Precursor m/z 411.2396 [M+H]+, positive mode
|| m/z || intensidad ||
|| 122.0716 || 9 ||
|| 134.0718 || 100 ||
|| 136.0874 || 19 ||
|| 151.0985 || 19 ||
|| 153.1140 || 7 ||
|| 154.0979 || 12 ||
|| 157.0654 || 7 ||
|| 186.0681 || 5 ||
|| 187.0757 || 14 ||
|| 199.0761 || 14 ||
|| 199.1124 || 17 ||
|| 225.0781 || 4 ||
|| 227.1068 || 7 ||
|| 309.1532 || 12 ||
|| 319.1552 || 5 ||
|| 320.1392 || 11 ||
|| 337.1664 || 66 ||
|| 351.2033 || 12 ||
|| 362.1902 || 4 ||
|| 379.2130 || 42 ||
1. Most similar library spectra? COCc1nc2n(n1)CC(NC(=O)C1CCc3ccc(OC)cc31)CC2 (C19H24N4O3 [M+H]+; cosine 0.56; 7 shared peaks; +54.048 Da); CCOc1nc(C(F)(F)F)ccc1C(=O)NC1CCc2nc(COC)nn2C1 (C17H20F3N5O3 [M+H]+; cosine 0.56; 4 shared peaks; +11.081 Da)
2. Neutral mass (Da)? 410.2318
3. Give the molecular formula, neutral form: C23H30N4O3
4. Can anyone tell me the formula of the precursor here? C23H31N4O3+
5. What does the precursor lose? CH4O (methanol) to 379.2130
6. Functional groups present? amide, methoxy, benzene ring
7. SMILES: COCc1nc2n(n1)CC(NC(=O)C1CC13CCOc1ccc(C(C)C)cc13)CC2
8. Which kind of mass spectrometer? Bruker timsTOF Pro 2
9. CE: 40 eV
10. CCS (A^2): 212.9
